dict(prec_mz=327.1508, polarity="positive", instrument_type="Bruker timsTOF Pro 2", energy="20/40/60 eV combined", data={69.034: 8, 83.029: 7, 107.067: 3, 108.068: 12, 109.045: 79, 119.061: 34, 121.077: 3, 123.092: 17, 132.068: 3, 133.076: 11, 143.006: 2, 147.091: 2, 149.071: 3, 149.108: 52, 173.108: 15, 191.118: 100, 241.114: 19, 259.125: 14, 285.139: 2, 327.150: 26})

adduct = [M+H]+
neutral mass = 326.1431
candidate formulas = C21H23ClO (-0.7 ppm), C19H19FN2O2 (+1.4 ppm), C14H20ClFN6 (+4.1 ppm), C18H24ClFO2 (-4.2 ppm), C14H28ClO4P (+6.6 ppm); 42 CHNOPSFCl formulas within 10 ppm
formula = C19H19FN2O2
diagnostic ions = 109.045 = fluorobenzyl
groups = amide, lactam, benzene ring, aryl fluoride
smiles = CC1CC(=O)N(C)c2ccccc2N1C(=O)Cc1ccccc1F
name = 5-[2-(2-fluorophenyl)acetyl]-1,4-dimethyl-2,3,4,5-tetrahydro-1H-1,5-benzodiazepin-2-one
